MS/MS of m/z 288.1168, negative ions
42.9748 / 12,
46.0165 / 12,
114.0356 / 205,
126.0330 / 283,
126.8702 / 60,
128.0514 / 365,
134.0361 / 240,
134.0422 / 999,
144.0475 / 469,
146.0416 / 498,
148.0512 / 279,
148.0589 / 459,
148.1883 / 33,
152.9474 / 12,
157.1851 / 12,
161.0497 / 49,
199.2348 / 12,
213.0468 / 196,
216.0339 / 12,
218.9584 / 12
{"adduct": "[M-H]-", "formula": "C15H16FN3O2", "precursor_ion": "C15H15FN3O2-", "groups": "amide, lactam, benzene ring, indole, aryl fluoride", "smiles": "CCN1CN(C(=O)Cc2c[nH]c3cc(F)ccc23)CC1=O", "name": "3-ethyl-1-[2-(6-fluoro-1H-indol-3-yl)acetyl]imidazolidin-4-one", "instrument": "Bruker timsTOF Pro 2", "collision_energy": "60 eV", "ccs": "174.3"}
